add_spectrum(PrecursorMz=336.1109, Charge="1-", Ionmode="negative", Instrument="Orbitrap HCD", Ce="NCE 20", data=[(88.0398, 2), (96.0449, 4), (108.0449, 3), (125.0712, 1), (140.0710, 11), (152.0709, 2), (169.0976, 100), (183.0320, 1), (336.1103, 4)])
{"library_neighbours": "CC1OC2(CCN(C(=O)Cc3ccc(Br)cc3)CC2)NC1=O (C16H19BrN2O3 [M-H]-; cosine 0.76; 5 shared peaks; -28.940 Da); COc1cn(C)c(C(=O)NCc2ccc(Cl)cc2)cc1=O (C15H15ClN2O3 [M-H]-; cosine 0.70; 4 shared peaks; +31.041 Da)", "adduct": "[M-H]-", "neutral_mass": "337.1193", "formula": "C16H20ClN3O3", "smiles": "CC1OC2(CCN(C(=O)NCc3ccccc3Cl)CC2)NC1=O", "name": "N-[(2-chlorophenyl)methyl]-2-methyl-3-oxo-1-oxa-4,8-diazaspiro[4.5]decane-8-carboxamide"}
